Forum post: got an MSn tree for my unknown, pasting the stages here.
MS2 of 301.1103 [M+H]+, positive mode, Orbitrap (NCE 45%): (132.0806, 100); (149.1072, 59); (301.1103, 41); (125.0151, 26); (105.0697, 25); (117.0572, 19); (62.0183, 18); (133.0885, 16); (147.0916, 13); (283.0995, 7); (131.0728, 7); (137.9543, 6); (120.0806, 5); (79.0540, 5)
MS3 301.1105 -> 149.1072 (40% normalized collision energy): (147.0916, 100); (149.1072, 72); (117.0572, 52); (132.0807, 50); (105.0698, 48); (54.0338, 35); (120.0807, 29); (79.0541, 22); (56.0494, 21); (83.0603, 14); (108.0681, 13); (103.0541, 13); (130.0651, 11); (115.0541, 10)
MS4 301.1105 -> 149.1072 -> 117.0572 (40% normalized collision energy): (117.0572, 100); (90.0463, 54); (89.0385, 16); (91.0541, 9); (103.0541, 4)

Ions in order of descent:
C17H18ClN2O+ -(C8H5ClO)-> C9H13N2+ -(CH6N)-> C8H7N+
{"formula": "C17H17ClN2O", "smiles": "O=C(Cc1ccc(Cl)cc1)NCc1cncc(C2CC2)c1"}
